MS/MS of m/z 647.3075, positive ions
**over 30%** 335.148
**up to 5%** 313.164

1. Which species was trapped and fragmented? [2M+Na]+
2. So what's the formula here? C17H20N4O2
3. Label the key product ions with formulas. 335.148 C17H20N4NaO2+
4. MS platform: Bruker timsTOF Pro 2
5. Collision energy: 20 eV
6. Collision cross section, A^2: 247.3
